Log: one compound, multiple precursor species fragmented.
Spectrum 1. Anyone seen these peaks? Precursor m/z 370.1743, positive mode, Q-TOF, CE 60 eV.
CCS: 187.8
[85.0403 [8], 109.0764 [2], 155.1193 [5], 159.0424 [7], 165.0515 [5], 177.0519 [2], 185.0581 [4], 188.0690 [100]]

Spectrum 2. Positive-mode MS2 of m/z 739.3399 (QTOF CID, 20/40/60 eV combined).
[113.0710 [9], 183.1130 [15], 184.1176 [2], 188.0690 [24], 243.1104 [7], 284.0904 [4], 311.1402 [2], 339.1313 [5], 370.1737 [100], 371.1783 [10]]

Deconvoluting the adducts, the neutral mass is 369.1670 from 370.1743 as [M+H]+, 369.1663 from 739.3399 as [2M+H]+.
{"formula": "C18H22F3N3O2", "fragments": "from the [2M+H]+ precursor, 370.1737 C18H23F3N3O2+; 339.1313 C17H18F3N2O2+; 243.1104 C12H14F3N2+; 183.1130 C9H15N2O2+; 113.0710 C5H9N2O+", "smiles": "CN1C(=O)CCC(C(=O)N2CCC(N)C2)C1c1ccc(C(F)(F)F)cc1"}
